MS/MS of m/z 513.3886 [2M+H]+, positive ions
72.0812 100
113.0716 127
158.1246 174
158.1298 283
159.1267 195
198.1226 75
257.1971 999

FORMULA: C12H24N4O2
FRAGMENTS: 257.1971 C12H25N4O2+; 198.1226 C9H16N3O2+; 158.1298 C7H16N3O+; 113.0716 C5H9N2O+; 72.0812 C4H10N+
DIAGNOSTIC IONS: 72.0812 = valine immonium
SMILES: CC(C)C(N)C(=O)N1CCN(C(=O)N(C)C)CC1
NAME: 4-[(2S)-2-amino-3-methylbutanoyl]-N,N-dimethylpiperazine-1-carboxamide
INSTRUMENT: Bruker timsTOF Pro 2
COLLISION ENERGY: 40 eV
CCS: 218.7
